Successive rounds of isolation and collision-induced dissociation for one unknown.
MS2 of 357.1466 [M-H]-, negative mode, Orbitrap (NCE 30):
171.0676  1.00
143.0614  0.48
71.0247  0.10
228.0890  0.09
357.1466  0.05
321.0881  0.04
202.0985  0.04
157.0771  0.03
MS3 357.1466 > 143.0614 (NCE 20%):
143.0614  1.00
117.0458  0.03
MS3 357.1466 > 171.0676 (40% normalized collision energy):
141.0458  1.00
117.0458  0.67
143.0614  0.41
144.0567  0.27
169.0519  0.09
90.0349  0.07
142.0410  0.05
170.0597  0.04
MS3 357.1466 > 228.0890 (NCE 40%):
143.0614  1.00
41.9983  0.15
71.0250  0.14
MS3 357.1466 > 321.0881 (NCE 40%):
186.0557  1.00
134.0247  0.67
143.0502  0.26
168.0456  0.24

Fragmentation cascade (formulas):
C20H17N6O- -(C11H10N2O)-> C9H7N4-
C20H17N6O- -(C9H7N)-> C11H10N5O-
C20H17N6O- -(CH8O)-> C19H9N6-
1. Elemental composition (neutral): C20H18N6O
2. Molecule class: Tryptamines and derivatives
3. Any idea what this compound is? Rhosin
4. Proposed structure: NC(Cc1c[nH]c2ccccc12)C(=O)NN=Cc1ccc2nccnc2c1
